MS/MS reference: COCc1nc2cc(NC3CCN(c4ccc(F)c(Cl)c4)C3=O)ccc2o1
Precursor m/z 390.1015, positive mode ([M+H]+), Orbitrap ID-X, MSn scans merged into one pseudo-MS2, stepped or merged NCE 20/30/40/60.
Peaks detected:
[358.075,100%] / [158.017,60%] / [173.071,53%] / [185.071,45%] / [159.055,44%]
[132.044,32%] / [205.097,31%] / [172.033,28%] / [104.049,25%] / [160.063,23%]
[390.101,23%] / [172.063,21%]
